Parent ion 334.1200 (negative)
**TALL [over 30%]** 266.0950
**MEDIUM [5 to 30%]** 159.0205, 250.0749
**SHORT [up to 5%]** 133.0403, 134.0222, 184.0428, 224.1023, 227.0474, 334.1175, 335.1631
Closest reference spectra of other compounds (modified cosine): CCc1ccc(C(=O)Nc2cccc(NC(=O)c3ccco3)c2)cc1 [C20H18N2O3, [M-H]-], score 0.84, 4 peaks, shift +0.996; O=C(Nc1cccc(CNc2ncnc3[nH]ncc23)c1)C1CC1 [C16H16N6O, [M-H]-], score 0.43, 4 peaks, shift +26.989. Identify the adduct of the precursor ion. [M-H]-. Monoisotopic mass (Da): 335.1270. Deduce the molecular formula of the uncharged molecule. C19H17N3O3. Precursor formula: C19H16N3O3-. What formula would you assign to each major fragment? 266.0950 C15H12N3O2-, 250.0749 C15H10N2O2-, 227.0474 C12H7N2O3-, 159.0205 C8H3N2O2-, 133.0403 C7H5N2O-. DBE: 13. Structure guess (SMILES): NCc1cccc(C(=O)Nc2ccc(NC(=O)c3ccco3)cc2)c1. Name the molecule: N-{4-[3-(aminomethyl)benzamido]phenyl}furan-2-carboxamide. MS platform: Bruker timsTOF Pro 2. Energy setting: 40 eV. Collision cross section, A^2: 191.4.
